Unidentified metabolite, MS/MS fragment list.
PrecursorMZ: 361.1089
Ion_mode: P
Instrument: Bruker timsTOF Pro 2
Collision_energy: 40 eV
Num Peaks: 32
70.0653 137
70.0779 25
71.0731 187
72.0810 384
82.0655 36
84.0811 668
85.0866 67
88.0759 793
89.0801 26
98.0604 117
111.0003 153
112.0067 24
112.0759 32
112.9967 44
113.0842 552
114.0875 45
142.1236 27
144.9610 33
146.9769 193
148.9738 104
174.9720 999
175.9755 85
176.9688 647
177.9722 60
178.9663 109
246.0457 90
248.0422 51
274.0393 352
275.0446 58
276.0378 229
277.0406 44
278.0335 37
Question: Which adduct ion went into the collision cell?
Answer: [M+H]+
Question: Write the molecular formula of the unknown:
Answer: C16H22Cl2N2O3
Question: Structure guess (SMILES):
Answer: O=C(COc1cc(Cl)ccc1Cl)NCC(C)(C)N1CCOCC1
